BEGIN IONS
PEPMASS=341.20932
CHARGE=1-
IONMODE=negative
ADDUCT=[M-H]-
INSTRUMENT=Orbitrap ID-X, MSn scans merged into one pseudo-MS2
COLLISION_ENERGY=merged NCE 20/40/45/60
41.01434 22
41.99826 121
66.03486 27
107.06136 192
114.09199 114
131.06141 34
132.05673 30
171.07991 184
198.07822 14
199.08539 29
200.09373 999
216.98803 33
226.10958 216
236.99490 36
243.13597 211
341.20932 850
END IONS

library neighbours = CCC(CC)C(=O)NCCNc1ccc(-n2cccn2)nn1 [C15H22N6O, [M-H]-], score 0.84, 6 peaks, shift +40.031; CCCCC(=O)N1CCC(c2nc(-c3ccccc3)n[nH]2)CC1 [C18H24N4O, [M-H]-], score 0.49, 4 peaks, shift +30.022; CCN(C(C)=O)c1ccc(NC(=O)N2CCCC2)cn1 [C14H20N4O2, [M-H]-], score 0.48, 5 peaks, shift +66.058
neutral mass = 342.2168
candidate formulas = C18H26N6O (-0.6 ppm), C18H34N2S2 (+0.7 ppm), C17H30N2O5 (+3.3 ppm), C15H27FN6O2 (-4.0 ppm), C17H30F4O2 (-4.7 ppm); 12 CHNOPSFCl formulas within 5 ppm
formula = C18H26N6O
smiles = CCC(CC)C(=O)NCCNc1ccc(Nc2cccc(C)n2)nn1
